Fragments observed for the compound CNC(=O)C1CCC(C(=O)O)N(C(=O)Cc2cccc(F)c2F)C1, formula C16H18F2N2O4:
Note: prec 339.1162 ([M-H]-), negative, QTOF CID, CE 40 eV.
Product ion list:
321.107   27, 185.093   1000, 167.083   21
153.016   31, 141.103   101, 139.087   197
110.060   107, 82.065   49, 72.045   37
CCS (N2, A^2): 174.9
